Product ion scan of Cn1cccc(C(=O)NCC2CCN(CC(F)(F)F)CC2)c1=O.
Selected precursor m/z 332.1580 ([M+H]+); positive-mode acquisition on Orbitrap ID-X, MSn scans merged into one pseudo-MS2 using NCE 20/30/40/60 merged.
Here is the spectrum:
180.0994 999 C8H13F3N+
332.1576 495 C15H21F3N3O2+
136.0392 316 C7H6NO2+
69.0697 110 C5H9+
53.0385 95 C4H5+
110.0212 92 C3H3F3N+
41.0386 92 C3H5+
108.0443 60 C6H6NO+
80.0493 54 C5H6N+
126.0523 53 C4H7F3N+
82.0651 50 C5H8N+
78.0337 47 C5H4N+
96.0443 38 C5H6NO+
233.1285 37 C13H17N2O2+
112.0367 34 C3H5F3N+
